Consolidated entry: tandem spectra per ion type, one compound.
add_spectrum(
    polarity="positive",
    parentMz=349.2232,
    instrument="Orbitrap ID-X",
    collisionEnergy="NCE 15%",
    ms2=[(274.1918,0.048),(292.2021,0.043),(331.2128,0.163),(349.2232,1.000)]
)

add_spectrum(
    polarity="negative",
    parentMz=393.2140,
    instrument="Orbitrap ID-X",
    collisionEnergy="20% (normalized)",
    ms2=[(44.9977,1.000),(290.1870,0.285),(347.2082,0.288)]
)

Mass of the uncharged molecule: 348.2159 from 349.2232 as [M+H]+, 348.2158 from 393.2140 as [M+HCOO]-.
1. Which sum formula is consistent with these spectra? C18H28N4O3
2. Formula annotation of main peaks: from the [M+HCOO]- precursor, 347.2082 C18H27N4O3-; 290.1870 C16H24N3O2-
3. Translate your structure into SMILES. CNC(=O)NCC(=O)NCC1CCN(CC(O)c2ccccc2)CC1
